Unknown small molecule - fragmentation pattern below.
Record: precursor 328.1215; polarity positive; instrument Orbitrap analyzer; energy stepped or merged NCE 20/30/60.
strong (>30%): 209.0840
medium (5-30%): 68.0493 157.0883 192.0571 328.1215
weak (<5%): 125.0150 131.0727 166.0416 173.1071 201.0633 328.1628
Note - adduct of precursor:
[M+H]+
Top-ranked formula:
C18H18ClN3O
Deduced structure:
Cc1ccc(N(C(=O)Nc2ccccc2)C2=NCCC2)cc1Cl
